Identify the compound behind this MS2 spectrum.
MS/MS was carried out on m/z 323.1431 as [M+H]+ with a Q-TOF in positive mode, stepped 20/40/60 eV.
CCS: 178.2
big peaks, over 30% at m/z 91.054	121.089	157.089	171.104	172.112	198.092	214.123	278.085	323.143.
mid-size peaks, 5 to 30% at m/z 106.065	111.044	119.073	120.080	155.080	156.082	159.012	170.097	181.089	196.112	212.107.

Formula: C16H22N2O3S
Smiles: O=S(=O)(Nc1cc(CN(C)C)ccc1C)c1cc(C)oc1C
